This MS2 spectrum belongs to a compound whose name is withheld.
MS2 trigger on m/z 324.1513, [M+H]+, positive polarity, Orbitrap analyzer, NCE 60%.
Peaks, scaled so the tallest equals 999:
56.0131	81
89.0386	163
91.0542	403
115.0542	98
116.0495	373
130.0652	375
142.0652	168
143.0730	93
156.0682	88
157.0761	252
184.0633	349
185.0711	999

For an [M+H]+ ion, the uncharged species has mass 324.1513 - 1.0073 = 323.1440 Da.
20 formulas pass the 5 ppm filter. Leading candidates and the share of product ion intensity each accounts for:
C16H19F2N3O2 -1.6 ppm, 100%
C19H18FN3O +2.0 ppm, 100%
C9H16F3N9O +3.2 ppm, 75%
C11H17N9O3 -4.4 ppm, 100%
Product-ion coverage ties C19H18FN3O with C11H17N9O3; formula assigned as C19H18FN3O (+2.0 ppm, RDBE 12).
Which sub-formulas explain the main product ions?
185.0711 C11H9N2O+, loss of C8H10FN
184.0633 C11H8N2O+, loss of C8H11FN
130.0652 C9H8N+, loss of C10H11FN2O
116.0495 C8H6N+, loss of C11H13FN2O
91.0542 C7H7+, loss of C12H12FN3O; benzyl/tropylium
Substructure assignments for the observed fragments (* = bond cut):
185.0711 *Cc1cccc(Oc2ncccn2)c1
184.0633 *Cc1cccc(Oc2ncccn2)c1
Everything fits Fc1ccccc1CCNCc1cccc(Oc2ncccn2)c1, a C19H18FN3O molecule.
What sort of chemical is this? Organooxygen compounds / Ethers
